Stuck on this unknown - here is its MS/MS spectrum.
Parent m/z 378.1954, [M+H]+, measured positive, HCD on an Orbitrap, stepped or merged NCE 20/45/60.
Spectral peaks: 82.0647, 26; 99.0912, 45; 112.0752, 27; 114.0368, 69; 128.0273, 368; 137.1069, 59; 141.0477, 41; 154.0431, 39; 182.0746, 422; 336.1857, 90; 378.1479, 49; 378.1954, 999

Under [M+H]+, neutral M equals 378.1954 - 1.0073 = 377.1881 Da.
Accurate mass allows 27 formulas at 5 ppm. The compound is C18H27N5O2S (-1.1 ppm, 8 rings plus double bonds).
With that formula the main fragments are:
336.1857 C16H26N5OS+, loss of ketene (C2H2O)
182.0746 C8H12N3S+, loss of C10H16N2O2
137.1069 C8H13N2+, loss of C10H15N3O2S
128.0273 C4H6N3S+, loss of C14H22N2O2
99.0912 C5H11N2+, loss of C13H17N3O2S
Substructures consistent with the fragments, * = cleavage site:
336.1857 *N1CCN(CC#CCOC2CCN(c3nc(C)ns3)CC2)CC1
182.0746 *C1CCN(c2nc(C)ns2)CC1
137.1069 *CC#CCN1CCN(*)CC1
99.0912 *CN1CCN(*)CC1
Name: 1-[4-(4-{[1-(3-methyl-1,2,4-thiadiazol-5-yl)piperidin-4-yl]oxy}but-2-yn-1-yl)piperazin-1-yl]ethan-1-one; Formula: C18H27N5O2S; SMILES: CC(=O)N1CCN(CC#CCOC2CCN(c3nc(C)ns3)CC2)CC1
